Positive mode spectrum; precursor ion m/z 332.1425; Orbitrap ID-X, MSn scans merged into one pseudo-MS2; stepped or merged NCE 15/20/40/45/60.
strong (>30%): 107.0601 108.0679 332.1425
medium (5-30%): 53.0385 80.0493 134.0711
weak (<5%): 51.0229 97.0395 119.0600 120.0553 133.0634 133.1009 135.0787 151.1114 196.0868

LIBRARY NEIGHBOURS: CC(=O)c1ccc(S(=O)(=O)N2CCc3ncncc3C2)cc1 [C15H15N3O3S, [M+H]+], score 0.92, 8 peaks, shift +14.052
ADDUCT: [M+H]+
FORMULA: C17H21N3O2S
PRECURSOR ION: C17H22N3O2S+
FRAGMENTS: 134.0711 C7H8N3+; 108.0679 C6H8N2+; 107.0601 C6H7N2+
RDBE: 9
SMILES: Cc1cc(C)c(C)c(S(=O)(=O)N2CCc3ncncc3C2)c1C
